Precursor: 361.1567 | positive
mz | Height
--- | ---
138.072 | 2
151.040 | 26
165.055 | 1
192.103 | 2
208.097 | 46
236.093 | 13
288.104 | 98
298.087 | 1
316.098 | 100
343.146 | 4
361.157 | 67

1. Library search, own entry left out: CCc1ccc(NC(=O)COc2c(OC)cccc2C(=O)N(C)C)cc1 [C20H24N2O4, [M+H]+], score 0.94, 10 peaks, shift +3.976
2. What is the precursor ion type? [M+H]+
3. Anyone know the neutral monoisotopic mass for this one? 360.1485
4. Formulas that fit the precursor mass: C19H21FN2O4 (+2.5 ppm), C13H30Cl2N4OS (-6.4 ppm), C17H20F4N2O2 (+9.3 ppm), C15H17FN8O2 (+9.9 ppm); 86 CHNOPSFCl formulas within 10 ppm
5. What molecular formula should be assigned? C19H21FN2O4
6. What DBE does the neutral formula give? 10
7. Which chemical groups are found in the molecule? amide; methoxy; benzene ring; aryl fluoride
8. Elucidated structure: COc1cccc(C(=O)N(C)C)c1OCC(=O)Nc1ccc(C)c(F)c1
9. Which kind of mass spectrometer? Bruker timsTOF Pro 2
10. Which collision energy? 20 eV
11. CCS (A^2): 186.1
